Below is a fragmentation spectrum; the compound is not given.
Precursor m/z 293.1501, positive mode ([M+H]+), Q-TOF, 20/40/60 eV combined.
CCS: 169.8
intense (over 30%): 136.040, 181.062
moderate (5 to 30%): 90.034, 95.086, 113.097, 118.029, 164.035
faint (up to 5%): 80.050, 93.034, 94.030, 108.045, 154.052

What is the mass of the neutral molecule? 292.1423. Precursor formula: C15H21N2O4+. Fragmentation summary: 181.062 C8H9N2O3+; 164.035 C8H6NO3+; 136.040 C7H6NO2+; 118.029 C7H4NO+; 113.097 C7H13O+; 108.045 C6H6NO+; 95.086 C7H11+; 90.034 C6H4N+. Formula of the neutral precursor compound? C15H20N2O4. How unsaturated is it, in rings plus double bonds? 7. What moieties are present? carboxylic acid; amide; pyridine. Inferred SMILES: CCC1(NC(=O)c2ccc(C(=O)O)c(C)n2)CCOCC1.
